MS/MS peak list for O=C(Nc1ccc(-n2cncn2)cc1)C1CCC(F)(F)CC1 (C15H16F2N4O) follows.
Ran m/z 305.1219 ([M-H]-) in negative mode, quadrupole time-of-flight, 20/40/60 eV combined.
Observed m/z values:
117.0455 0.25
158.0365 0.20
159.0676 0.35 C8H7N4-
185.0469 0.03 C9H5N4O-
213.0778 0.02 C11H9N4O-
238.0988 0.02 C14H12N3O-
265.1102 0.06 C15H13N4O-
285.1162 0.71 C15H14FN4O-
305.1220 1.00 C15H15F2N4O-
Ion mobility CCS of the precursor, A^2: 173.0
